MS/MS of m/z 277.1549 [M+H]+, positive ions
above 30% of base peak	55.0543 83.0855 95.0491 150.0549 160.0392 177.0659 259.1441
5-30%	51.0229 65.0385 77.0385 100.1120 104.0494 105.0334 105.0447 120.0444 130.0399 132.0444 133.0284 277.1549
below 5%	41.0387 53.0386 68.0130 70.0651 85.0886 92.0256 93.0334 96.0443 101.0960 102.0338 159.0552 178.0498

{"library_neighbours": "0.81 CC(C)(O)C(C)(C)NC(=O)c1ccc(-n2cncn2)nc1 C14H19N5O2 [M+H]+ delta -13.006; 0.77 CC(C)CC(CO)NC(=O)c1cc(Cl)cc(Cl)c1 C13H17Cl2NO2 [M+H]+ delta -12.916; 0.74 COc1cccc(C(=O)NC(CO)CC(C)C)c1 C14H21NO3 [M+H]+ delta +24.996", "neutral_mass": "276.1474", "candidate_formulas": "C15H20N2O3 (+0.8 ppm), C13H22F2N2S (+1.6 ppm), C8H20N8OS (-1.6 ppm), C9H21N6O2P (+4.6 ppm); 6 CHNOPSFCl formulas within 5 ppm", "formula": "C15H20N2O3", "neutral_losses": "H2O (water) to 259.1441", "diagnostic_ions": "77.0385 = phenyl", "smiles": "CC(C)(O)C(C)(C)NC(=O)Cc1noc2ccccc12", "instrument": "Orbitrap ID-X, MSn scans merged into one pseudo-MS2", "collision_energy": "NCE 15/20/40/60 merged"}
